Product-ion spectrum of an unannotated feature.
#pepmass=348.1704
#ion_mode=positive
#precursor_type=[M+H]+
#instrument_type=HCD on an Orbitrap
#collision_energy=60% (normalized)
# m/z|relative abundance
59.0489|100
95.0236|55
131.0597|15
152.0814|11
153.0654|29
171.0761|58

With [M+H]+ as the ion type, we get M = 348.1704 - 1.0073 = 347.1631.
Within 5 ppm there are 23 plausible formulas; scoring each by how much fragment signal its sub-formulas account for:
C11H19F2N9O2 +0.4 ppm, 78%
C21H21N3O2 -0.7 ppm, 78%
C12H23FN7O2P -1.0 ppm, 78%
C13H25N5O4S +1.1 ppm, 95%
C18H22FN3O3 -4.0 ppm, 100%
The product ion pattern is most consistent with C18H22FN3O3 (mass error -4.0 ppm, RDBE 9).
Top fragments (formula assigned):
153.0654 C7H9N2O2+, loss of C11H14FNO
152.0814 C7H10N3O+, loss of C11H13FO2
95.0236 C4H3N2O+, loss of C14H20FNO2
59.0489 C3H7O+, loss of C15H16FN3O2
Possible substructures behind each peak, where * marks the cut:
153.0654 *C(=O)c1ccn(CCOC)n1
95.0236 *C(=O)c1ccn(*)n1
59.0489 *CCOC
Record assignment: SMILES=COCCn1ccc(C(=O)N2CCOC(c3cccc(F)c3)C2C)n1; formula=C18H22FN3O3
